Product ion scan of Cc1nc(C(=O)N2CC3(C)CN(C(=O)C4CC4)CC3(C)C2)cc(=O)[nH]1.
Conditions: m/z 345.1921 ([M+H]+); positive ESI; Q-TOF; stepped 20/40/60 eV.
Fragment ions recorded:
+++, above 30% of base peak | 345.1928 [C18H25N4O3+]
++, 5-30% | 96.0810 [C6H10N+] 139.0504 [C6H7N2O2+] 139.1234 [C8H15N2+] 259.1556 [C14H19N4O+] 277.1664 [C14H21N4O2+]
+, below 5% | 69.0337 [C4H5O+] 230.1291 [C13H16N3O+]
